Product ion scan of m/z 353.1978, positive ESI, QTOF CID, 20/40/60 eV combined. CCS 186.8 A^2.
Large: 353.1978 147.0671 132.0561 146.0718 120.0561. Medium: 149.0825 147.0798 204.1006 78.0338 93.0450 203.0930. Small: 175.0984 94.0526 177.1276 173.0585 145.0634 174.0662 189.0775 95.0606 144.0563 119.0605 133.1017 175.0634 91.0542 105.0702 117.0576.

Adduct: [M+H]+
Formula: C20H24N4O2
Name: 2-(3-tert-butylphenoxy)-N-({[1,2,4]triazolo[4,3-a]pyridin-3-yl}methyl)propanamide
Smiles: C(C)(C)(C)c1cccc(OC(C)C(=O)NCc2nnc3ccccn23)c1
